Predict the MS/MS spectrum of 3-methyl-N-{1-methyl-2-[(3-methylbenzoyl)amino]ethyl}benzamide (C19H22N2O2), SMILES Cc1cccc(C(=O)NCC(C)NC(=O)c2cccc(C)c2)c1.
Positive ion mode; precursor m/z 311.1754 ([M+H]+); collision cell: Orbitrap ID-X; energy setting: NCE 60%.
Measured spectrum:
m/z 119.049 (100) "C8H7O+"
m/z 109.065 (24)
m/z 91.054 (24) "C7H7+"
m/z 175.123 (14) "C11H15N2+"
m/z 119.060 (13)
m/z 176.107 (6) "C11H14NO+"
m/z 58.065 (4) "C3H8N+"
m/z 118.065 (4) "C8H8N+"
